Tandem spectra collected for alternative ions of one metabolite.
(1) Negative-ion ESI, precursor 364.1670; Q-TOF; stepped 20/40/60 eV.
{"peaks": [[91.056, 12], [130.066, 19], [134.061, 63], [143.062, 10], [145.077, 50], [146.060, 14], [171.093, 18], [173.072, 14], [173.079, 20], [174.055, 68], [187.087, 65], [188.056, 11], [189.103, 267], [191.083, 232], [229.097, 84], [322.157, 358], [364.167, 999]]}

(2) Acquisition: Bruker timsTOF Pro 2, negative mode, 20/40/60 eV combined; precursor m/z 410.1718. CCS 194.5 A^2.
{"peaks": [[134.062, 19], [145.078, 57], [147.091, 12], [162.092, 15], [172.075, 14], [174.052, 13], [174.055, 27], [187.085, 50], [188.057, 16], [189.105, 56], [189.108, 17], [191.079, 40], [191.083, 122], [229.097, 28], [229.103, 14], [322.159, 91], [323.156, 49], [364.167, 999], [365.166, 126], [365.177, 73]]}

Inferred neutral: 365.1743 from 364.1670 as [M-H]-, 365.1736 from 410.1718 as [M+HCOO]-
- Which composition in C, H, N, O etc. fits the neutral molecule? C21H23N3O3
- What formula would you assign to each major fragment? from the [M-H]- precursor, 322.157 C19H20N3O2-; 229.097 C13H13N2O2-; 191.083 C10H11N2O2-; 189.103 C11H13N2O-; 174.055 C10H8NO2-
- Structure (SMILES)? CC(=O)Nc1cccc2c1CCN(C(=O)CNC(=O)c1ccccc1C)C2
